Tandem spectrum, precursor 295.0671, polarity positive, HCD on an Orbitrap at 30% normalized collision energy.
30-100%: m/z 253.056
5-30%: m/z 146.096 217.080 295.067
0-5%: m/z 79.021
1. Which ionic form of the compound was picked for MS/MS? [M+H]+
2. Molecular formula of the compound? C14H15ClN2OS
3. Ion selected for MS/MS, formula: C14H16ClN2OS+
4. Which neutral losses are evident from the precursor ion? C2H2O (ketene) to 253.056
5. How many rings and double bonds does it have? 8
6. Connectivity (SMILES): CC(=O)N(c1ccc(C)c(C)c1)c1nc(CCl)cs1
